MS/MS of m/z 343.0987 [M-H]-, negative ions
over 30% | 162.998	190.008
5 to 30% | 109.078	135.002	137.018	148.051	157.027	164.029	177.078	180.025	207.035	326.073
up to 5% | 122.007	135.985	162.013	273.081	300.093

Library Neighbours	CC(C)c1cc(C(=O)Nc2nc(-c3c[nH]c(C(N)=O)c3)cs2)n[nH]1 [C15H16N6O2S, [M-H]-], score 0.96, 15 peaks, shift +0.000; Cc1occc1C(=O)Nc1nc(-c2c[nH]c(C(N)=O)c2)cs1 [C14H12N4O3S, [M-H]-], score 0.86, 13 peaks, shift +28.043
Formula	C15H16N6O2S
Smiles	c1(-c2c[nH]c(C(N)=O)c2)csc(NC(=O)c2cc(CCC)n[nH]2)n1
Instrument	Bruker timsTOF Pro 2
Collision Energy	40 eV
Ccs	192.1
